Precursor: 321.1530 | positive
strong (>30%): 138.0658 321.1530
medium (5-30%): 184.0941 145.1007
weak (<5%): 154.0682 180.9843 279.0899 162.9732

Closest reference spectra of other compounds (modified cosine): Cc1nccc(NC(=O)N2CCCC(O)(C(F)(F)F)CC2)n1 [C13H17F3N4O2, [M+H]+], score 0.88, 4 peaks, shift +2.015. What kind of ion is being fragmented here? [M+H]+. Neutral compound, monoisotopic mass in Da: 320.1460. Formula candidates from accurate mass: C13H19F3N4O2 (-0.9 ppm), C8H20ClF3N8 (+1.8 ppm), C16H18F2N4O (+2.7 ppm), C16H26F2S2 (+4.1 ppm), C8H22F2N6O3S (+4.7 ppm); 17 CHNOPSFCl formulas within 5 ppm. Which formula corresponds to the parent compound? C13H19F3N4O2. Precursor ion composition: C13H20F3N4O2+. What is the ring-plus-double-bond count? 5. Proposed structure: Cc1cc(NC(=O)N2CCCC(O)(C(F)(F)F)CC2)n(C)n1. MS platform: Orbitrap ID-X. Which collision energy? 20% (normalized).
